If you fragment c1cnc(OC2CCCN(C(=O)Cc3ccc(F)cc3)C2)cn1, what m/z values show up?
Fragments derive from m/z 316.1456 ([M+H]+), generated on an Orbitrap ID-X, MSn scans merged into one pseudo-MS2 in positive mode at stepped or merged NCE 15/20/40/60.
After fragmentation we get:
55.054,8 "C4H7+"
56.049,21 "C3H6N+"
57.013,4
83.029,8
84.081,100 "C5H10N+"
109.045,48 "C7H6F+"
220.113,93 "C13H15FNO+"
316.144,5 "C17H19FN3O2+"
